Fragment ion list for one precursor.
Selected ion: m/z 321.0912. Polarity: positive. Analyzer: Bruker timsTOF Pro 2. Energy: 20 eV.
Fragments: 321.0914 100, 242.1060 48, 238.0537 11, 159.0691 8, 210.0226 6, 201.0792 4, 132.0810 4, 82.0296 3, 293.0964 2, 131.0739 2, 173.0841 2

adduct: [M+H]+
formula: C15H16N2O4S
smiles: Cc1cc(C(=O)N2CCCc3cc(S(C)(=O)=O)ccc32)on1
